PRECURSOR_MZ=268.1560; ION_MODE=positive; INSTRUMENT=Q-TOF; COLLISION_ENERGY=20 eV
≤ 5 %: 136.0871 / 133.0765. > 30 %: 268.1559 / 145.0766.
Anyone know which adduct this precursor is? [M+H]+
Which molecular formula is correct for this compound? C15H17N5
Canonical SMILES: Cc1cc(C)nc(NCc2nc3ccccc3n2C)n1
